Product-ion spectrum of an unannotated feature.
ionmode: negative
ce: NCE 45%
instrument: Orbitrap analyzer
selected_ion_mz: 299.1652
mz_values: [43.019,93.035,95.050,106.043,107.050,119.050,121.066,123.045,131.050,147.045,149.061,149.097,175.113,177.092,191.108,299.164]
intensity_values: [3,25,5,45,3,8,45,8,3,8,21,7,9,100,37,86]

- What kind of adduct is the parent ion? [M-H]-
- Which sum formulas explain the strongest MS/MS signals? 191.108 C12H15O2-, 177.092 C11H13O2-, 175.113 C12H15O-, 149.061 C9H9O2-, 121.066 C8H9O-, 119.050 C8H7O-, 106.043 C7H6O-, 93.035 C6H5O-
- Which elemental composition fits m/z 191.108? C12H15O2-
- what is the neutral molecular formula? C19H24O3
- Compute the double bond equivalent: 8
- Which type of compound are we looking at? Diarylheptanoids / Linear diarylheptanoids
- Molecular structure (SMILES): Oc1ccc(CCCCC(O)CCc2ccc(O)cc2)cc1
- Name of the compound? (+)-Centrolobol
